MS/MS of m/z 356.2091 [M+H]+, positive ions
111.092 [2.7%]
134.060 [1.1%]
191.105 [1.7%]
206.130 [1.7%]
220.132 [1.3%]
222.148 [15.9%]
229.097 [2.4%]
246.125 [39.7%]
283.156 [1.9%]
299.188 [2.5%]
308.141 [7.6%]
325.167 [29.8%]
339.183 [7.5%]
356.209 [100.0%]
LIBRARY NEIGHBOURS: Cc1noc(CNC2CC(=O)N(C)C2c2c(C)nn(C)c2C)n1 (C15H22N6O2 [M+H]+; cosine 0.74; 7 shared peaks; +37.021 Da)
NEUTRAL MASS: 355.2008
CANDIDATE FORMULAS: C19H25N5O2 (+2.8 ppm), C15H30FNO7 (+3.4 ppm), C19H33NOS2 (+4.1 ppm); 33 CHNOPSFCl formulas within 10 ppm
FORMULA: C19H25N5O2
NEUTRAL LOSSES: H3N (ammonia) to 339.183; CH5N (methylamine) to 325.167
GROUPS: amide; lactam; secondary amine; benzene ring; pyrazole
SMILES: Cc1nn(C)c(C)c1C1C(NCc2cccc(C(N)=O)c2)CC(=O)N1C
INSTRUMENT: Bruker timsTOF Pro 2
COLLISION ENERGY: 20 eV
CCS: 178.7
